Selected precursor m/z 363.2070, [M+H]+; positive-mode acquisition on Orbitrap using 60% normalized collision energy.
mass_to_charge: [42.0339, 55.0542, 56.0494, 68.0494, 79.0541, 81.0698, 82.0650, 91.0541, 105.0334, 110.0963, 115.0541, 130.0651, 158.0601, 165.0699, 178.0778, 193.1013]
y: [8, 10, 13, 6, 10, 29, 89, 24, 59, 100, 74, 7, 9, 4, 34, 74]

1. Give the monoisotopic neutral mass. 362.1994
2. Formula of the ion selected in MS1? C23H27N2O2+
3. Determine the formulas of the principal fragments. 193.1013 C15H13+; 178.0778 C14H10+; 115.0541 C9H7+; 110.0963 C7H12N+; 82.0650 C5H8N+
4. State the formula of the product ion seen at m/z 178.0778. C14H10+
5. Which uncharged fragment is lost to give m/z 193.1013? C8H14N2O2
6. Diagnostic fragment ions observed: 91.0541 = benzyl/tropylium
7. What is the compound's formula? C23H26N2O2
8. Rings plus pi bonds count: 12
9. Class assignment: 1-phenyltetrahydroisoquinolines
10. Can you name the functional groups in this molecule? tertiary amine; carbamate; benzene ring; piperidine
11. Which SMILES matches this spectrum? O=C(OC1CN2CCC1CC2)N1CCc2ccccc2C1c1ccccc1
12. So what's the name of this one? Solifenacin
